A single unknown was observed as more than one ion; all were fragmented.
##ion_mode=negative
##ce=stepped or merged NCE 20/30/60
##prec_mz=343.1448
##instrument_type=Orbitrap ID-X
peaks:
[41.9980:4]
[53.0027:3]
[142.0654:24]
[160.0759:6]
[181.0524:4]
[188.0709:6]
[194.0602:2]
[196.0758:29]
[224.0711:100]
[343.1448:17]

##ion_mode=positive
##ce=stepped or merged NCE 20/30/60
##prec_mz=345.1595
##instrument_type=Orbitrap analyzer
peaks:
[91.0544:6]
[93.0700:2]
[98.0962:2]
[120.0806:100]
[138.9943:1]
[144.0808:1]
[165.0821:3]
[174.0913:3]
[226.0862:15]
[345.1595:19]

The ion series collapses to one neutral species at 344.1521 from 343.1448 as [M-H]-, 344.1522 from 345.1595 as [M+H]+.
1. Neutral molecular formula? C22H20N2O2
2. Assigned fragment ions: from the [M-H]- precursor, 224.0711 C14H10NO2-, 196.0758 C13H10NO-, 188.0709 C11H10NO2-, 160.0759 C10H10NO-, 142.0654 C10H8N-
3. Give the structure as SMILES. Cc1ccccc1N1CC(C(=O)Nc2ccc3ccccc3c2)CC1=O
